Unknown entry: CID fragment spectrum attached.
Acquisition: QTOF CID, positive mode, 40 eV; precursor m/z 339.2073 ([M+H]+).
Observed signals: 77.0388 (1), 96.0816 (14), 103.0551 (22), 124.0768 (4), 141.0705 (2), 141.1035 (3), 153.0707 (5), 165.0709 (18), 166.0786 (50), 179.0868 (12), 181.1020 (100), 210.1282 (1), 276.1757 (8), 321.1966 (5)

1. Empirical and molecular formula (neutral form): C21H26N2O2
2. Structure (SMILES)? NC(=O)CC1(O)CCCN(CC(c2ccccc2)c2ccccc2)C1
